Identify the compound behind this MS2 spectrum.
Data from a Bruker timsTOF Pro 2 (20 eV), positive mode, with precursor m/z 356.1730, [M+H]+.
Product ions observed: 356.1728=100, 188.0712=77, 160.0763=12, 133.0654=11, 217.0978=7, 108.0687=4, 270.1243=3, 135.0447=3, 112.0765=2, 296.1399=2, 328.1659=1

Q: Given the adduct [M+H]+, what is the neutral mass? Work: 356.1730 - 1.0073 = 355.1657 Da.
Only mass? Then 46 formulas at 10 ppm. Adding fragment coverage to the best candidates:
C15H22FN5O4 +0.4 ppm, 100%
C18H21N5O3 +3.6 ppm, 100%
C13H22ClN9O +6.0 ppm, 100%
C12H22N9O2P +6.5 ppm, 100%
C15H23ClFN7 -8.5 ppm, 98%
Parsimony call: C18H21N5O3 (+3.6 ppm, RDBE 11) beats C15H22FN5O4, which covers the fragments equally but needs more heteroatom kinds.
Proposed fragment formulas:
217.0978 C12H13N2O2+, loss of C6H9N3O
188.0712 C11H10NO2+, loss of C7H12N4O
160.0763 C10H10NO+, loss of C8H12N4O2
108.0687 C6H8N2+, loss of C12H14N3O3
Result: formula C18H21N5O3, SMILES COc1ccc(-c2nc(CN3CC(OC)C(c4c[nH]nn4)C3)co2)cc1
